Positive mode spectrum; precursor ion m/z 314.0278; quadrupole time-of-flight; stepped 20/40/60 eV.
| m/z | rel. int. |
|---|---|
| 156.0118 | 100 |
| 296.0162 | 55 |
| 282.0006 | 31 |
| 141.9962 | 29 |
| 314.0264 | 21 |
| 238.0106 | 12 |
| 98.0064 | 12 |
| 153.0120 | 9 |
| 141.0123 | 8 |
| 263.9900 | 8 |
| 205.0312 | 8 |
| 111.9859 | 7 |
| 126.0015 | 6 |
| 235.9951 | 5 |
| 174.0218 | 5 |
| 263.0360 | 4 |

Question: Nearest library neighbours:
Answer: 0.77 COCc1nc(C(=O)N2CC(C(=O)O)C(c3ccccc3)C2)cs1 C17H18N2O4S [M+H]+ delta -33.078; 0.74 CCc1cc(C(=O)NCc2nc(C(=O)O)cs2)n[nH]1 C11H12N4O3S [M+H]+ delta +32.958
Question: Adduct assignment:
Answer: [M+H]+
Question: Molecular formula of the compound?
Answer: C11H11N3O4S2
Question: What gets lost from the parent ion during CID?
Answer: H2O (water) to 296.0162, CH4O (methanol) to 282.0006
Question: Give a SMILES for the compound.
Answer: COCc1nc(C(=O)NCc2nc(C(=O)O)cs2)cs1
